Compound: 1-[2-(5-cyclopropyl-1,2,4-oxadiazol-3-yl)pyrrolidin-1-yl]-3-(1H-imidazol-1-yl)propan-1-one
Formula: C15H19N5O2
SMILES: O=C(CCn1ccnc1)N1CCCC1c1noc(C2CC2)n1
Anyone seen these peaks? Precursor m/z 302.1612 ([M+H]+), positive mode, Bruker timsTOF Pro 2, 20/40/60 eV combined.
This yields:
69.0336,14.6;70.0653,15.8;77.0388,3.0;95.0609,3.1;124.0762,4.3;138.0666,3.9;155.0262,4.0;156.0300,3.2;163.0871,4.0;234.1242,66.6;302.1618,100.0
Collision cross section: 172.5
